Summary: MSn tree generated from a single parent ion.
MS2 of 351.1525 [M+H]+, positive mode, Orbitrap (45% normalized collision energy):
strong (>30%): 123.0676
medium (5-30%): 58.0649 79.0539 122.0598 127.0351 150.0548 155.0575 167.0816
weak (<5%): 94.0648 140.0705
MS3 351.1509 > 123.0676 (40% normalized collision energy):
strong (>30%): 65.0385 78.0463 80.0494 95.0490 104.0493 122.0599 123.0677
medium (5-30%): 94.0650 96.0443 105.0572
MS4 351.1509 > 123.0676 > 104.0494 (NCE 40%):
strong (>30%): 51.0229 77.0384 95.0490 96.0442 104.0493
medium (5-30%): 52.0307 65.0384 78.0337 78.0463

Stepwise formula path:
C18H21F2N2O3+ -(C11H12F2NO2)-> C7H9NO+ -(H3O)-> C7H6N+
Proposed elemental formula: C18H20F2N2O3
Predicted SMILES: CCc1cc(C(=O)NC(CC)C(O)c2c(F)cccc2F)cc(=O)[nH]1
